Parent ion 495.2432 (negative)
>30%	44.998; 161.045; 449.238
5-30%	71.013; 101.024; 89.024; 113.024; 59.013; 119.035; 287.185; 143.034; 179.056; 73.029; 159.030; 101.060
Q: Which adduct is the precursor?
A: [M+HCOO]-
Q: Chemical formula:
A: C21H38O10
Q: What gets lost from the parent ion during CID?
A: CH2O2 (formic acid from the adduct) to 449.238
Q: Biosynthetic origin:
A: Terpenoids; Sesquiterpenoids
Q: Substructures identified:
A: alcohol; glycoside
Q: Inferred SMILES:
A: CC(C)(OC1OC(CO)C(O)C(O)C1O)C1CCC(O)(CO)C2CC(O)C(C)(O)C2C1
Q: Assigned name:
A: Atractyloside B
Q: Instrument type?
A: Orbitrap ID-X
Q: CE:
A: NCE 30%
